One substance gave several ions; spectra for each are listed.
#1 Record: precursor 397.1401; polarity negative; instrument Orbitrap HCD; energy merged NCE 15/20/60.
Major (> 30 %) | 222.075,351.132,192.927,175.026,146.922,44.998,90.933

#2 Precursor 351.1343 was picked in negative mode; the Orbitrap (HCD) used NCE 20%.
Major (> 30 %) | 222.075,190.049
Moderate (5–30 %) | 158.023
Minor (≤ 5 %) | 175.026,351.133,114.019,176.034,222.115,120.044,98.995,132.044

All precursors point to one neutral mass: 352.1419 from 397.1401 as [M+HCOO]-, 352.1416 from 351.1343 as [M-H]-.
Question: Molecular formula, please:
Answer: C20H20N2O4
Question: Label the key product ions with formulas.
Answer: from the [M+HCOO]- precursor, 44.998 CHO2-
Question: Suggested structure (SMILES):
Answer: COC(=O)C(Cc1c[nH]c2ccccc12)NC(=O)c1ccccc1OC
